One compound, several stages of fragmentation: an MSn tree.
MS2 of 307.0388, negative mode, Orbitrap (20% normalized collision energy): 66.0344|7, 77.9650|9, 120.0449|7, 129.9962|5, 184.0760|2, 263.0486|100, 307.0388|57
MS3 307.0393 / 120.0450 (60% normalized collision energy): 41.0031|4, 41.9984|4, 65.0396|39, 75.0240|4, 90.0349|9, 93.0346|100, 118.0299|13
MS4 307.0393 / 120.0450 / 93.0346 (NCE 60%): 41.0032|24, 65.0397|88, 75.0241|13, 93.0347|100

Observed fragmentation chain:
C13H11N2O5S-, minus C6H5NO4S gives C7H6NO-, minus CHN gives C6H5O-
{"adduct": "[M-H]-", "formula": "C13H12N2O5S", "smiles": "O=C(O)c1cc(S(=O)(=O)NC2COc3ccccc32)c[nH]1"}
